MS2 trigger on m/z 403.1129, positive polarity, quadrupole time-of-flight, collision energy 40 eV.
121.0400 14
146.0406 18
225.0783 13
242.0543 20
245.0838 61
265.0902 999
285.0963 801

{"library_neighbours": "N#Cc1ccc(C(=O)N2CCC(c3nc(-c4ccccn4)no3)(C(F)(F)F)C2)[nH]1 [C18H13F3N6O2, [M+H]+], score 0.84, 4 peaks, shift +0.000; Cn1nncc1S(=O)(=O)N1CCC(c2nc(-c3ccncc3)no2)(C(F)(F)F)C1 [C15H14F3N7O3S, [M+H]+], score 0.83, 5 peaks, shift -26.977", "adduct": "[M+H]+", "neutral_mass": "402.1052", "formula": "C18H13F3N6O2", "rdbe": "14", "smiles": "C1CC(c2nc(-c3cccnc3)no2)(C(F)(F)F)CN1C(=O)c1ccc(C#N)[nH]1"}
